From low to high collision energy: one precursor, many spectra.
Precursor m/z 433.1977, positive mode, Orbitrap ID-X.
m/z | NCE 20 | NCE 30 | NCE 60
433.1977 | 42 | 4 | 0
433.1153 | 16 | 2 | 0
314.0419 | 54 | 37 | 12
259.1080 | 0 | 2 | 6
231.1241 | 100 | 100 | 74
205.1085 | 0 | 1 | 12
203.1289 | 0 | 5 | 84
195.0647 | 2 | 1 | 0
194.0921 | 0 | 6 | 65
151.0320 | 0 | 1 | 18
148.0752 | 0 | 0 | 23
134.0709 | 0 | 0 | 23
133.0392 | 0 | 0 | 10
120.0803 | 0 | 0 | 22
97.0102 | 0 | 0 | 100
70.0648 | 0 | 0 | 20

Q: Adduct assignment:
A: [M+H]+
Q: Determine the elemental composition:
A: C23H24N6O3
Q: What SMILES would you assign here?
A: COc1ccccc1-c1ccc(=O)n(C2CN(C(=O)c3ccc(N4CCCC4)nn3)C2)n1
